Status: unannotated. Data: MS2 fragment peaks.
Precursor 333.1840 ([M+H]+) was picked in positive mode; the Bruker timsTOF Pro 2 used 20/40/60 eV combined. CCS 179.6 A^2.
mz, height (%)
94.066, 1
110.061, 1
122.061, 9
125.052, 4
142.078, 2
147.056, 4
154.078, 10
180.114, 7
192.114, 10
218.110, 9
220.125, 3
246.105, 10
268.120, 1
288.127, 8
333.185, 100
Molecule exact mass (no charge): 332.1761. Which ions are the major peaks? 288.127 C14H15FN5O+, 192.114 C10H14N3O+, 154.078 C7H9FN3+. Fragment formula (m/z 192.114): C10H14N3O+. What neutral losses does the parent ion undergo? C2H7N (dimethylamine or ethylamine) to 288.127. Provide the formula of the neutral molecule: C16H21FN6O. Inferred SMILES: Cc1nc(C)c(F)c(N2CCC(c3cc(O)nc(N(C)C)n3)C2)n1. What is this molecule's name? 2-(dimethylamino)-6-[1-(5-fluoro-2,6-dimethylpyrimidin-4-yl)pyrrolidin-3-yl]pyrimidin-4-ol.
